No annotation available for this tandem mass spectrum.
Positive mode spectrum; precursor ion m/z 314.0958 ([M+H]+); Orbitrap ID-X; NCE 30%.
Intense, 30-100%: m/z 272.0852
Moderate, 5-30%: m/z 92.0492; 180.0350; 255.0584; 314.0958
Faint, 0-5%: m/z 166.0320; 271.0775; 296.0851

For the [M+H]+ case the neutral comes to 314.0958 - 1.0073 = 313.0885 Da.
At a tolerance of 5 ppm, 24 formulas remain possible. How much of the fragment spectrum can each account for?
C16H15N3O2S +0.1 ppm, 100%
C10H14F3N3O5 -0.1 ppm, 94%
C8H17ClFN7OS -0.8 ppm, 98%
C15H17ClFNO3 +1.4 ppm, 98%
C9H18ClFN5O2P +4.7 ppm, 96%
With C16H15N3O2S, the peak at m/z 166.0320 becomes C8H8NOS+; with C15H17ClFNO3 it stays unassigned.
Fragment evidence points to C16H15N3O2S; deviation +0.1 ppm, 11 rings plus double bonds.
Major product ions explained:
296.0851 C16H14N3OS+, loss of water (H2O)
272.0852 C14H14N3OS+, loss of ketene (C2H2O)
255.0584 C14H11N2OS+, loss of C2H5NO
180.0350 C8H8N2OS+, loss of C8H8NO
92.0492 C6H6N+, loss of C10H10N2O2S
Final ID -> COc1cccc2sc(N(Cc3cccnc3)C(C)=O)nc12 | C16H15N3O2S
